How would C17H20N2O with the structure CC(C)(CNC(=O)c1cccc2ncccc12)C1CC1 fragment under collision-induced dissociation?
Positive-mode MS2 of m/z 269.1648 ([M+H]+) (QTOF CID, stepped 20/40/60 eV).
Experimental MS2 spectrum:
strong (>30%): 269.166 [C17H21N2O+] 129.058 [C9H7N+] 158.061 [C10H8NO+]
medium (5-30%): 185.072 [C11H9N2O+] 173.072 [C10H9N2O+] 128.050 [C9H6N+] 102.047
weak (<5%): 103.054
CCS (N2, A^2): 170.2
